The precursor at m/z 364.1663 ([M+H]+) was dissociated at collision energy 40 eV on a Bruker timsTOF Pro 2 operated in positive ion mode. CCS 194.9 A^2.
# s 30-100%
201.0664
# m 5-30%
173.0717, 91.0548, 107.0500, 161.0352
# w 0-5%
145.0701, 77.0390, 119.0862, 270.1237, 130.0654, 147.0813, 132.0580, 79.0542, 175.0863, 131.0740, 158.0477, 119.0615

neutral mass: 363.1583
candidate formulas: C14H26F4NO3P (+1.0 ppm), C21H21N3O3 (+2.0 ppm), C12H24F3N3O6 (-7.4 ppm), C13H28ClF2N3O2S (+8.6 ppm); 71 CHNOPSFCl formulas within 10 ppm
formula: C21H21N3O3
fragments: 201.0664 C11H9N2O2+; 173.0717 C10H9N2O+; 161.0352 C8H5N2O2+; 107.0500 C7H7O+; 91.0548 C7H7+
groups: amide; benzene ring; imidazole
smiles: O=C(c1ccc2c(c1)[nH]c(=O)n2C1CC1)N1CC(COc2ccccc2)C1
